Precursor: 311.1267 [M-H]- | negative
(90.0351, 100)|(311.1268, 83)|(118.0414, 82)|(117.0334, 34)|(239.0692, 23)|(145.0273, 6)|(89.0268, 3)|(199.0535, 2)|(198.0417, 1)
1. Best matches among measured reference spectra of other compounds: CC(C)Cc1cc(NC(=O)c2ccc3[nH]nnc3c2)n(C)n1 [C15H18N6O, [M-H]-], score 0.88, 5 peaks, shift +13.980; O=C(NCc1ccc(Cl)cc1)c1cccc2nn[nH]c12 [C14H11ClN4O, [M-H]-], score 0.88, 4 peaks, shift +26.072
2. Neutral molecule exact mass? 312.1335
3. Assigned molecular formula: C15H16N6O2
4. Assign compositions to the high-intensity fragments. 239.0692 C11H7N6O-; 118.0414 C6H4N3-; 90.0351 C6H4N-
5. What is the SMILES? O=C(Nc1cnn(CC2CCCO2)c1)c1ccc2[nH]nnc2c1
6. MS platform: Bruker timsTOF Pro 2
7. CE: 40 eV
8. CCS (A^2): 182.1
